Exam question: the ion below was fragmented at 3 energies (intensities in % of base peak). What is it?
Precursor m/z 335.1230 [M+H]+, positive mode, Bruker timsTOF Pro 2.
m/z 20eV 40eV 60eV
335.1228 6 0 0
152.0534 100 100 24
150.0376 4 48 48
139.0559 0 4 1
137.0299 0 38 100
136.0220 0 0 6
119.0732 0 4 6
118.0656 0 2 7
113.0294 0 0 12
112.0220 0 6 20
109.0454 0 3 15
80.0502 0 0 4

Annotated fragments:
150.0376 C8H8NS+; 137.0299 C7H7NS+; 113.0294 C5H7NS+; 112.0220 C5H6NS+; 109.0454 C7H6F+
Predicted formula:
C17H19FN2O2S
Proposed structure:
COc1ccc(F)cc1CC(=O)NC(c1nc(C)cs1)C1CC1
